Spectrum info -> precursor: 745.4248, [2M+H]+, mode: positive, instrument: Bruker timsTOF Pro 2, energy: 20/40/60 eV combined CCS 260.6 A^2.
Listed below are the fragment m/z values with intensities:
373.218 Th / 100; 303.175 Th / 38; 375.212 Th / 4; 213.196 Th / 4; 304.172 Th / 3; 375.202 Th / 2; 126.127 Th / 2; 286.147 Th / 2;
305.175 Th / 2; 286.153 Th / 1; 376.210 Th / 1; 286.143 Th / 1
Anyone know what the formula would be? C18H32N2O4S. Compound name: 1,1-dioxo-N-{[(1r,4r)-4-(butanamidomethyl)cyclohexyl]methyl}-1lambda6-thiane-4-carboxamide. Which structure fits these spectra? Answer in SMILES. CCCC(=O)NCC1CCC(CNC(=O)C2CCS(=O)(=O)CC2)CC1.
